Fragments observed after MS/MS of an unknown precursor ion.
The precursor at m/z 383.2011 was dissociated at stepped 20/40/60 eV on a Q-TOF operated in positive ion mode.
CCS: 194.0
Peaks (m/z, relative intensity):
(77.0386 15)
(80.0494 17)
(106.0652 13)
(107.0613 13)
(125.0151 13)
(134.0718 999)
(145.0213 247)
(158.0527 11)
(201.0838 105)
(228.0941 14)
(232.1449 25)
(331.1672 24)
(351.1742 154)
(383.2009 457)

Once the [M+H]+ adduct is accounted for, M = 383.2011 - 1.0073 = 382.1938 Da.
Taking C17H24F2N6O2 from the 69 candidates at 10 ppm (+2.5 ppm error, RDBE 8).
Identify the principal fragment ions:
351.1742 C16H21F2N6O+, loss of methanol (CH4O)
201.0838 C9H11F2N2O+, loss of C8H14N4O
145.0213 C5H3F2N2O+, loss of C12H22N4O
134.0718 C7H8N3+, loss of C10H17F2N3O2
Parts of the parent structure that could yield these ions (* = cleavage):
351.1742 *Cc1nc2n(n1)CC(NC(=O)c1cnn(CC(C)C)c1C(F)F)CC2
201.0838 *C(=O)c1cnn(CC(C)C)c1C(F)F
145.0213 *C(=O)c1cnn(*)c1C(F)F
134.0718 *Cc1nc2n(n1)CC(*)CC2
Formula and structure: C17H24F2N6O2; COCc1nc2n(n1)CC(NC(=O)c1cnn(CC(C)C)c1C(F)F)CC2
